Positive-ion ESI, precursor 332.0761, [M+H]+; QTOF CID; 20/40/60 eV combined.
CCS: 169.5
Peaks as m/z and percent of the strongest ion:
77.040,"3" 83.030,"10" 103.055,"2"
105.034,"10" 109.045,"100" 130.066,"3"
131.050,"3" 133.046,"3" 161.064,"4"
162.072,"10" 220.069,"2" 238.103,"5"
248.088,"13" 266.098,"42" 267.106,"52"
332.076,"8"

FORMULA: C17H14FNO3S
SMILES: O=S(=O)(Cc1cccc(F)c1)Cc1cc(-c2ccccc2)on1
NAME: 3-{[(3-fluorophenyl)methanesulfonyl]methyl}-5-phenyl-1,2-oxazole
